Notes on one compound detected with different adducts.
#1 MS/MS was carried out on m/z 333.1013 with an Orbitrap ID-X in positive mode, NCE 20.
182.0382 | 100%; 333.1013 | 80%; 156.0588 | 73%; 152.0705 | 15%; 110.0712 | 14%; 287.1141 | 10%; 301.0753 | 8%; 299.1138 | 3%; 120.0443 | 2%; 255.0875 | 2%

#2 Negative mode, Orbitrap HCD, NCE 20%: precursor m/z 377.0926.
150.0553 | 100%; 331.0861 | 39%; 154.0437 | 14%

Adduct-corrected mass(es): 332.0940 from 333.1013 as [M+H]+, 332.0944 from 377.0926 as [M+HCOO]-.
- Formula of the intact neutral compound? C15H16N4O3S
- Assign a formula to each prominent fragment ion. from the [M+H]+ precursor, 287.1141 C14H15N4O3+; 182.0382 C7H8N3OS+; 156.0588 C6H10N3S+; 152.0705 C8H10NO2+; 110.0712 C5H8N3+
- Output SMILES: c1(NC(=O)Nc2ccc(C(=O)OC)cc2)c2c(nn1C)CSC2
